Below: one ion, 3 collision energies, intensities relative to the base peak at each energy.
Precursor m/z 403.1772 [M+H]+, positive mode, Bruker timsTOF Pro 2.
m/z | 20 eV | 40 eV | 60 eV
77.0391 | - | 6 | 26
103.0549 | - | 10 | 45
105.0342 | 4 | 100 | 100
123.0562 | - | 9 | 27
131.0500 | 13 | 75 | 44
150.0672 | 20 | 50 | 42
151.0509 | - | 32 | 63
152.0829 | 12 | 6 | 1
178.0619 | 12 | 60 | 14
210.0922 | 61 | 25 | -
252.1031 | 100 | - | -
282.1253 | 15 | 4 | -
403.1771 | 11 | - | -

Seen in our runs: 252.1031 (C16H14NO2+) tops the low-energy scan, 105.0342 (C7H5O+) tops the high-energy scan.
- Which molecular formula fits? C23H22N4O3
- Canonical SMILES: O=C(NC(CC(=O)N1CCc2nc[nH]c(=O)c2C1)c1ccccc1)c1ccccc1
